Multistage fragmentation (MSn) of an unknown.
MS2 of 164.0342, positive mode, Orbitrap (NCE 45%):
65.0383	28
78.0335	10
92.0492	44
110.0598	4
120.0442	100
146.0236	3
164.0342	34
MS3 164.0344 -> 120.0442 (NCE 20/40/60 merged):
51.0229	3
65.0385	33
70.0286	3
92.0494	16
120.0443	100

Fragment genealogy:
C8H6NO3+ -(CO2)-> C7H6NO+
ADDUCT: [M+H]+
FORMULA: C8H5NO3
SMILES: OC(=O)c1cc2cnccc2o1
